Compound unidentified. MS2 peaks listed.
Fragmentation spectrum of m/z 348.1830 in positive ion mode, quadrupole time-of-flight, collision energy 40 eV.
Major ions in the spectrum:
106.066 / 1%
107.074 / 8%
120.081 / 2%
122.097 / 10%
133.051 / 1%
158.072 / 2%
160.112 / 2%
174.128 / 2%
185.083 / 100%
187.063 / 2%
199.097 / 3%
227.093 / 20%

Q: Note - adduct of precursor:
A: [M+H]+
Q: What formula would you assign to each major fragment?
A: 227.093 C12H11N4O+, 185.083 C10H9N4+, 122.097 C8H12N+, 107.074 C7H9N+
Q: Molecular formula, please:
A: C20H21N5O
Q: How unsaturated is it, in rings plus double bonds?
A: 13
Q: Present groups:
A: amide; nitrile; benzene ring; pyrazole; pyrimidine
Q: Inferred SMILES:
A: Cc1ccc(N(C)C(=O)CCc2c(C)nc3c(C#N)cnn3c2C)cc1
Q: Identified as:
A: 3-{3-cyano-5,7-dimethylpyrazolo[1,5-a]pyrimidin-6-yl}-N-methyl-N-(4-methylphenyl)propanamide
